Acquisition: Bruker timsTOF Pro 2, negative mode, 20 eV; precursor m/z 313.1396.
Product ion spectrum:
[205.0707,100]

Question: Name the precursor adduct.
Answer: [M-H]-
Question: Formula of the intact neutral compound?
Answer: C13H17F3N6
Question: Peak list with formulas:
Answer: 205.0707 C7H8F3N4-
Question: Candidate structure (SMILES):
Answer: Cc1nc(CNc2nc(N(C)C)cc(C(F)(F)F)n2)[nH]c1C
Question: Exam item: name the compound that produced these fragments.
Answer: N2-[(4,5-dimethyl-1H-imidazol-2-yl)methyl]-N4,N4-dimethyl-6-(trifluoromethyl)pyrimidine-2,4-diamine
